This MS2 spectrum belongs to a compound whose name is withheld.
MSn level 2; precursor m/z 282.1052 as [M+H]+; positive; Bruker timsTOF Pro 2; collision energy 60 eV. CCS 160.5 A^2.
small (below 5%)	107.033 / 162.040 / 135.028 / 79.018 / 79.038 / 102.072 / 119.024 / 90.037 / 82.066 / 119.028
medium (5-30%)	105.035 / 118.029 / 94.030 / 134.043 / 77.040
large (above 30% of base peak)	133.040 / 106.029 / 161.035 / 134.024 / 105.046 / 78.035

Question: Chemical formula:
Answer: C13H13F2N3O2
Question: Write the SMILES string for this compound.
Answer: O=C(c1cc(-c2ccoc2)n[nH]1)N1CC(CC(F)F)C1
Question: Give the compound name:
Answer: 5-[3-(2,2-difluoroethyl)azetidine-1-carbonyl]-3-(furan-3-yl)-1H-pyrazole
